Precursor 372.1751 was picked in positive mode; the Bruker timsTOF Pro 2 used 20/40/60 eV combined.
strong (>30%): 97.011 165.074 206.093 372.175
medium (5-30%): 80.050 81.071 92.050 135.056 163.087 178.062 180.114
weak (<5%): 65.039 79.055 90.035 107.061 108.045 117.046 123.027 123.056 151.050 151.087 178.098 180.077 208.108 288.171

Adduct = [M+H]+
Neutral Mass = 371.1667
Precursor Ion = C20H26N3O2S+
Fragments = 206.093 C10H12N3O2+; 165.074 C10H13S+; 97.011 C5H5S+
Formula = C20H25N3O2S
Rdbe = 10
Groups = amide; thiophene; pyrimidine
Smiles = CCn1cnc2c(c1=O)CCN(C(=O)C1(c3cccs3)CCCCC1)C2
Name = 3-ethyl-7-[1-(thiophen-2-yl)cyclohexanecarbonyl]-3H,4H,5H,6H,7H,8H-pyrido[3,4-d]pyrimidin-4-one
